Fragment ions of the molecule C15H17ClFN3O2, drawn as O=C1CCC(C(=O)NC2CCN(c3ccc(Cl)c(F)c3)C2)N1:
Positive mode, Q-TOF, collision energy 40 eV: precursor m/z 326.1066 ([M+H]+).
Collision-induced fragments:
84.0446 100 C4H6NO+
156.0018 20 C7H4ClFN+
158.0173 12 C7H6ClFN+
159.0443 5
161.0646 5 C10H8FN+
163.0795 9 C10H10FN+
196.0328 30 C10H8ClFN+
198.0483 99 C10H10ClFN+
215.0746 13 C10H13ClFN2+
Ion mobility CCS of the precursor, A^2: 178.7
